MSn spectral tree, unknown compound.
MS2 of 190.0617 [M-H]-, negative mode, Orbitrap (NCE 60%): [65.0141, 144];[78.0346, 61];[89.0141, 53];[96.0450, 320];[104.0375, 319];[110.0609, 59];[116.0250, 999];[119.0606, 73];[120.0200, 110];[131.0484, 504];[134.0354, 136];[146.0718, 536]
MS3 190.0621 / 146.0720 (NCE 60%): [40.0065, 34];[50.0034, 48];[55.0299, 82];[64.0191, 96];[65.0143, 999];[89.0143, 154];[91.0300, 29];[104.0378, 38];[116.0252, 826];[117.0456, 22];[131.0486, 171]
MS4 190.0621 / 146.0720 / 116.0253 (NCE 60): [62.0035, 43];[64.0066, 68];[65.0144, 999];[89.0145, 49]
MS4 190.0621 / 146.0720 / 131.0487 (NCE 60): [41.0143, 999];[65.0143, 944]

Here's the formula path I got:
C9H8N3O2-, minus CO2 gives C8H8N3-, minus C2H6 gives C6H2N3-
C9H8N3O2-, minus CO2 gives C8H8N3-, minus CH3 gives C7H5N3-
formula: C9H9N3O2
smiles: Cc1cc(C(=O)O)c2cnn(C)c2n1
